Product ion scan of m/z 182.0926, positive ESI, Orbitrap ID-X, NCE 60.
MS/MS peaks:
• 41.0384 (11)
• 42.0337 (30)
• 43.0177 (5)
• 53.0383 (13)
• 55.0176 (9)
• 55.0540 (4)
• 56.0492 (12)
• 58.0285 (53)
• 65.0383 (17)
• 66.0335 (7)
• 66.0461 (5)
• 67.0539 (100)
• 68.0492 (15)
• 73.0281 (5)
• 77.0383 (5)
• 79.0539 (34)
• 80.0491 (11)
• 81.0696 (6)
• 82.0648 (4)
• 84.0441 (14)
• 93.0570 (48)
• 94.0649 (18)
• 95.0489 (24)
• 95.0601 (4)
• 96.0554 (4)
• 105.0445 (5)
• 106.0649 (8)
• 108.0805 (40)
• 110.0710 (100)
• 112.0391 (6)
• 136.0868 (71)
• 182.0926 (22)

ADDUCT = [M+H]+
FORMULA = C8H11N3O2
SMILES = Cn1nnc2c1CC(C(=O)O)CC2
